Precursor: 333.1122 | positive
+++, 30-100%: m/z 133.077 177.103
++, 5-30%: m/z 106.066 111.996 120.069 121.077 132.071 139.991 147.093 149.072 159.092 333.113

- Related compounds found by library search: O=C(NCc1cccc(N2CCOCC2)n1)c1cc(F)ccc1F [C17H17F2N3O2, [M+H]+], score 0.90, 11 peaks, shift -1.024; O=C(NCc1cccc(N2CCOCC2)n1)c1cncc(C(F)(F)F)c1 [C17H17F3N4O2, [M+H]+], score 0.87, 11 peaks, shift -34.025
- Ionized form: [M+H]+
- Assigned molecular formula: C16H17ClN4O2
- Precursor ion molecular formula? C16H18ClN4O2+
- Annotate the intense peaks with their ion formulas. 177.103 C10H13N2O+, 159.092 C10H11N2+, 149.072 C8H9N2O+, 147.093 C9H11N2+, 139.991 C6H3ClNO+, 121.077 C7H9N2+, 120.069 C7H8N2+, 111.996 C5H3ClN+
- Best-matching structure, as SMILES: n1c(CNC(=O)c2cncc(Cl)c2)cccc1N1CCOCC1
- Which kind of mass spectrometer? Bruker timsTOF Pro 2
- Which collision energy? 40 eV
- Collision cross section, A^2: 179.3
